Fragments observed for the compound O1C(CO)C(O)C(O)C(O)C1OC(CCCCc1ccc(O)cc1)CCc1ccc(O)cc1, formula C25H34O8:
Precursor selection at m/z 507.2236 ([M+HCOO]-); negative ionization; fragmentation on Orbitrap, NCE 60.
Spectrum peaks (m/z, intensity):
55.019 5 C3H3O-
59.014 28 C2H3O2-
71.014 15 C3H3O2-
73.029 6 C3H5O2-
83.014 6 C4H3O2-
85.030 11 C4H5O2-
101.024 11 C4H5O3-
113.025 4 C5H5O3-
121.066 8 C8H9O-
177.092 13 C11H13O2-
191.108 6 C12H15O2-
299.164 100
